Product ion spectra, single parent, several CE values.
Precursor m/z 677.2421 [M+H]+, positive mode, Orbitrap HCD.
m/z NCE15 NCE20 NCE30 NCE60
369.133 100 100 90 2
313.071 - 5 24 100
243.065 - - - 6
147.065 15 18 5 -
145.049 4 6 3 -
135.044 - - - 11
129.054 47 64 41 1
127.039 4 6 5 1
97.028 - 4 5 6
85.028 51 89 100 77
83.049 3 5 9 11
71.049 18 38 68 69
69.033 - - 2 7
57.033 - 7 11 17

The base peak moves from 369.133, C21H21O6+, at the lowest energy to 313.071, C17H13O6+, at the highest.
Question: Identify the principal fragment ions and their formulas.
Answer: 369.133 C21H21O6+, 313.071 C17H13O6+, 147.065 C6H11O4+, 129.054 C6H9O3+, 85.028 C4H5O2+, 83.049 C5H7O+, 71.049 C4H7O+, 57.033 C3H5O+
Question: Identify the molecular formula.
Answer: C33H40O15
Question: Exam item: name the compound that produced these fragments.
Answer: Sagittatoside A
Question: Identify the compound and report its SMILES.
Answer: COc1ccc(-c2oc3c(CC=C(C)C)c(O)cc(O)c3c(=O)c2OC2OC(C)C(O)C(O)C2OC2OC(CO)C(O)C(O)C2O)cc1
Question: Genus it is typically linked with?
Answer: Epimedium
